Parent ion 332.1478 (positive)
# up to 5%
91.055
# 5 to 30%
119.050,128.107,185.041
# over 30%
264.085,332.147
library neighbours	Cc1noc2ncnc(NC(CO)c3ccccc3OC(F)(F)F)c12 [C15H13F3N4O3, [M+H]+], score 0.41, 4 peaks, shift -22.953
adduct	[M+H]+
candidate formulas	C11H18FN7O4 (+0.3 ppm), C11H26FN3O3S2 (+1.7 ppm), C16H20F3NO3 (+3.0 ppm), C19H19F2NO2 (+6.5 ppm), C11H27ClN3O4P (-6.8 ppm); 47 CHNOPSFCl formulas within 10 ppm
formula	C16H20F3NO3
fragments	264.085 C11H13F3NO3+; 185.041 C9H7F2O2+; 128.107 C7H14NO+; 119.050 C8H7O+; 91.055 C7H7+
smiles	OCC(NC1COC2(CCC2)C1)c1ccccc1OC(F)(F)F
instrument	Bruker timsTOF Pro 2
collision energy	20 eV
ccs	169.4
